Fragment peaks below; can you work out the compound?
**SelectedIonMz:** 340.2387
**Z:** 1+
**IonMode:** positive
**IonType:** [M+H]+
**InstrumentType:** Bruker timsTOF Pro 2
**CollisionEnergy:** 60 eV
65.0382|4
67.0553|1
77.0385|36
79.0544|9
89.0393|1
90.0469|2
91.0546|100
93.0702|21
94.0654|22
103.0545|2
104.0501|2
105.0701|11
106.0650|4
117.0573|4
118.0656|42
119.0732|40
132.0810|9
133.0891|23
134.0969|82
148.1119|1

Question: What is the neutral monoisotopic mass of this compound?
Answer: 339.2311
Question: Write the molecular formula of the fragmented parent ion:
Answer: C21H30N3O+
Question: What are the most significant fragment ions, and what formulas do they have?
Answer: 134.0969 C9H12N+, 118.0656 C8H8N+, 91.0546 C7H7+
Question: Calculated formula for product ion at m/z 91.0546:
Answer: C7H7+
Question: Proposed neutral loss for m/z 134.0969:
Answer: C12H18N2O
Question: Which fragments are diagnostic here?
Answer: 91.0546 = benzyl/tropylium, 77.0385 = phenyl
Question: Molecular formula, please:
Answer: C21H29N3O
Question: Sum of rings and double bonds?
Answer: 9
Question: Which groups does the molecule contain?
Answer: amide; tertiary amine; aniline nitrogen; benzene ring
Question: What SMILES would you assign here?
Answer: CN(C)c1cccc(CN(C)CC(=O)Nc2c(C)cccc2CC)c1
